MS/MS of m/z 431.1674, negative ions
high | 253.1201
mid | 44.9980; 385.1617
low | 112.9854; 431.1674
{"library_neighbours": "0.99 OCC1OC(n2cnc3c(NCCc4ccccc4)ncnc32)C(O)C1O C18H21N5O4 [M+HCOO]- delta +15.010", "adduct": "[M+HCOO]-", "formula": "C18H22N6O4", "fragments": "385.1617 C18H21N6O4-; 253.1201 C13H13N6-", "class": "Nucleosides, nucleotides, and analogues > Purine nucleosides", "smiles": "Nc1ccc(CCNc2ncnc3c2ncn3C2OC(CO)C(O)C2O)cc1", "name": "APNEA", "instrument": "Orbitrap ID-X", "collision_energy": "NCE 15%"}
